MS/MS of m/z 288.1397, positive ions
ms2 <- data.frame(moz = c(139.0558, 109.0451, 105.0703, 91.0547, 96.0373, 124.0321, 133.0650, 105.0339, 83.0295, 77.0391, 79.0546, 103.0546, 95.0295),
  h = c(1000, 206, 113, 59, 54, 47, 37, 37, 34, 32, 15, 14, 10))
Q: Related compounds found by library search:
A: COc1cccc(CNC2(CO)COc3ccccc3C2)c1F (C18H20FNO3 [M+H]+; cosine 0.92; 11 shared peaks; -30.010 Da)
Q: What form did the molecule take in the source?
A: [M+H]+
Q: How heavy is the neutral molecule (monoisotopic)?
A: 287.1322
Q: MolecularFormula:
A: C17H18FNO2
Q: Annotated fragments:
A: 139.0558 C8H8FO+; 109.0451 C7H6F+; 105.0703 C8H9+; 96.0373 C6H5F+; 91.0547 C7H7+
Q: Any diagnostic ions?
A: 109.0451 = fluorobenzyl, 91.0547 = benzyl/tropylium, 77.0391 = phenyl
Q: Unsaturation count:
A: 9
Q: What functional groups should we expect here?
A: methoxy; secondary amine; benzene ring; aryl fluoride
Q: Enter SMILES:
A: C1Oc2ccccc2CC1NCc1cccc(OC)c1F
Q: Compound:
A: N-[(2-fluoro-3-methoxyphenyl)methyl]-3,4-dihydro-2H-1-benzopyran-3-amine
Q: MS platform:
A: Bruker timsTOF Pro 2
Q: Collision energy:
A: 40 eV
Q: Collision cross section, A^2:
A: 167.7
